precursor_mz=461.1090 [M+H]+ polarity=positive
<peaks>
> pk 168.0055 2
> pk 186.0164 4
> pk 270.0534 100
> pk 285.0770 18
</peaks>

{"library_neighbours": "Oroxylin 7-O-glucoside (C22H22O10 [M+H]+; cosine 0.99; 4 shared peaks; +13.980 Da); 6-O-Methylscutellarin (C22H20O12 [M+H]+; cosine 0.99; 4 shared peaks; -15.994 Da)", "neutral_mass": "460.1006", "candidate_formulas": "C12H20F3N8O4PS (-0.2 ppm), C22H20O11 (+2.5 ppm), C14H22ClF5N2O7 (-4.0 ppm), C18H26Cl2N6S2 (-4.4 ppm), C13H23ClFN6O7P (-4.6 ppm); 197 CHNOPSFCl formulas within 5 ppm", "formula": "C22H20O11", "fragments": "285.0770 C16H13O5+, 270.0534 C15H10O5+", "class": "Flavonoid glycosides", "np_class": "Shikimates and Phenylpropanoids > Flavonoids", "smiles": "COc1c(OC2OC(C(=O)O)C(O)C(O)C2O)cc2oc(-c3ccccc3)cc(=O)c2c1O", "name": "oroxylin A glucuronide", "main_genus": "Scutellaria", "instrument": "Orbitrap ID-X", "collision_energy": "NCE 60"}
